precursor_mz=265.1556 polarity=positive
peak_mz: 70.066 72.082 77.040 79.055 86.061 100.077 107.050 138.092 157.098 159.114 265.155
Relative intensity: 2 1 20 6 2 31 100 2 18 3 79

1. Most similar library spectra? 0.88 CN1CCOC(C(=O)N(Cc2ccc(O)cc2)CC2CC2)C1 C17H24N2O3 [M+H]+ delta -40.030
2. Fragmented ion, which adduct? [M+H]+
3. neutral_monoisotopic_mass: 264.1474
4. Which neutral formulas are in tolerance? C14H20N2O3 (+3.5 ppm), C12H17FN6 (-5.9 ppm), C9H21ClN6O (+6.8 ppm), C8H21N6O2P (+7.4 ppm); 12 CHNOPSFCl formulas within 10 ppm
5. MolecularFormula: C14H20N2O3
6. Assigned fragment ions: 157.098 C7H13N2O2+; 107.050 C7H7O+; 100.077 C5H10NO+; 79.055 C6H7+; 77.040 C6H5+
7. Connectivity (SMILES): CN1CCOC(C(=O)N(C)Cc2cccc(O)c2)C1
8. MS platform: Bruker timsTOF Pro 2
9. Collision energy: stepped 20/40/60 eV
10. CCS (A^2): 164.4
